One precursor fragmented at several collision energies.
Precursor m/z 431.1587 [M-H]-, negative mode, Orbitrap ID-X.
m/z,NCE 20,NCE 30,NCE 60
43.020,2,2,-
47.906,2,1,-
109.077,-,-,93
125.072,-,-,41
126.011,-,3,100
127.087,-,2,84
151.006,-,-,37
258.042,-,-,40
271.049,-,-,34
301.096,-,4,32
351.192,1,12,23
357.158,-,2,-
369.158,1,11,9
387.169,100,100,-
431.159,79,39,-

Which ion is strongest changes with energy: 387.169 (C19H24ClN6O-) at the low end, 126.011 (C6H5ClN-) at the high end.
Which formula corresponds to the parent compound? C20H25ClN6O3. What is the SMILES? C(CO)(Nc1nc(Nc2ccc(C(=O)O)c(Cl)c2)c2ncn(C(C)C)c2n1)C(C)C. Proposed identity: Purvalanol B.
